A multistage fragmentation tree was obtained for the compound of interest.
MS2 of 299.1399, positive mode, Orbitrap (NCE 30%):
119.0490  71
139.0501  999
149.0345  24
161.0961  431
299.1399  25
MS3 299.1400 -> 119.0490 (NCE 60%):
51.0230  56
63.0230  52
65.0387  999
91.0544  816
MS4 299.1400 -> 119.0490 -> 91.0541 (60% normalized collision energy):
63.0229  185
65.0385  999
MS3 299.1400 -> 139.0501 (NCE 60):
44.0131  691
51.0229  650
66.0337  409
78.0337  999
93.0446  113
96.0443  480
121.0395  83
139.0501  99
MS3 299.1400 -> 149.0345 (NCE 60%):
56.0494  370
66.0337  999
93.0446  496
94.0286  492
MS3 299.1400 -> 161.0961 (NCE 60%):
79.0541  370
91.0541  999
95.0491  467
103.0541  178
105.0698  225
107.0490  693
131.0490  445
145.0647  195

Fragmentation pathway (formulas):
C17H19N2O3+ -(C9H12N2O2)-> C8H7O+ -(CO)-> C7H7+
C17H19N2O3+ -(C11H12O)-> C6H7N2O2+
C17H19N2O3+ -(C10H14O)-> C7H5N2O2+
C17H19N2O3+ -(C6H6N2O2)-> C11H13O+
{"adduct": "[M+H]+", "formula": "C17H18N2O3", "smiles": "CC1(C)CC(NC(=O)c2cc[nH]c(=O)c2)c2ccccc2O1"}
